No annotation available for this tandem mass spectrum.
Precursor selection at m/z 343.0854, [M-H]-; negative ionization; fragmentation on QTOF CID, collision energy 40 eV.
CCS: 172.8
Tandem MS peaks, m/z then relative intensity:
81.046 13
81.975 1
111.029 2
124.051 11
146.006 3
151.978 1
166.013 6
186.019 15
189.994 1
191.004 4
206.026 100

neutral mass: 344.0919
fragments: 206.026 C8H7F3NS-, 186.019 C8H6F2NS-, 81.046 C4H5N2-
formula: C14H15F3N4OS
rdbe: 8
smiles: O=C(Cc1ccn[nH]1)N1CCCC(c2nc(C(F)(F)F)cs2)C1
